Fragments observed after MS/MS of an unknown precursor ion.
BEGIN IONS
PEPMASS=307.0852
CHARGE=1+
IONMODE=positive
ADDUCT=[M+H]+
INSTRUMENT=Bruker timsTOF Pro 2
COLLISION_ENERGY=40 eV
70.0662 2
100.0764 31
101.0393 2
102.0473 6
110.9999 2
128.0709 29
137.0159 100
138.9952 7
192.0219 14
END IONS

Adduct [M+H]+ -> M = 307.0852 - 1.0073 = 306.0779 Da
At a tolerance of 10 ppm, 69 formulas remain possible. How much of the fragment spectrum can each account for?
C15H15ClN2O3 +2.6 ppm, 100%
C14H15N2O4P +3.2 ppm, 100%
C13H11FN4O4 +4.9 ppm, 100%
Fragment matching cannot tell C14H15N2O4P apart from C15H15ClN2O3; the correct formula is C15H15ClN2O3 (+2.6 ppm, RDBE 9).
Peak-by-peak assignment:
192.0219 C10H7ClNO+, loss of C5H9NO2
128.0709 C6H10NO2+, loss of C9H6ClNO
100.0764 C5H10NO+, loss of C10H6ClNO2
With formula C15H15ClN2O3, the structure that explains the spectrum is c1ccc(-c2cnc(CN3CCCC3C(=O)O)o2)c(Cl)c1.
